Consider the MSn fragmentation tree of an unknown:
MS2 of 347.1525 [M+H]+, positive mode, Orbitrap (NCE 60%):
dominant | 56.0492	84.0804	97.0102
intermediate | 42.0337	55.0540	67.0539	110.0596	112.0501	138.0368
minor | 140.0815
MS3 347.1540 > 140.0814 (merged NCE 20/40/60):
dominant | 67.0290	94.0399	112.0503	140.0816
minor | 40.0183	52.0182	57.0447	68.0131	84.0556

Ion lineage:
C17H23N4O2S+ -(C11H13NOS)-> C6H10N3O+
Molecular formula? C17H22N4O2S
Compound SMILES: CCOc1nccnc1NC1CCN(C(=O)Cc2cccs2)CC1
Name: 1-{4-[(3-ETHOXYPYRAZIN-2-YL)AMINO]PIPERIDIN-1-YL}-2-(THIOPHEN-2-YL)ETHAN-1-ONE
